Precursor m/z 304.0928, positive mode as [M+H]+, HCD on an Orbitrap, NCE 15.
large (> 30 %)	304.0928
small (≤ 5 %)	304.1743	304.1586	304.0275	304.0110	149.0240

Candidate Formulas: C14H13N3O5 (0.0 ppm), C17H18ClNS (+2.2 ppm), C15H14FN3OS (+4.5 ppm), C8H22N3O3PS2 (+5.0 ppm); 23 CHNOPSFCl formulas within 5 ppm
Formula: C14H13N3O5
Rdbe: 10
Smiles: c1(OC)ncc(NC(=O)c2ccc3c(c2)OCO3)c(OC)n1
